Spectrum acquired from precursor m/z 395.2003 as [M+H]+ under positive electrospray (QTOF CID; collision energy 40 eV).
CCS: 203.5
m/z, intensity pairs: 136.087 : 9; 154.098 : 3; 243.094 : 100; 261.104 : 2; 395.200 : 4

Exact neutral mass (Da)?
394.1917
Composition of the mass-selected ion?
C21H24FN6O+
Fragment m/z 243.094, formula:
C14H12FN2O+
Give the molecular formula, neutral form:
C21H23FN6O
Putative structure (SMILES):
Cc1nnc2n1CC(NC(=O)c1nn(-c3cccc(F)c3)c3c1CCCC3)CC2
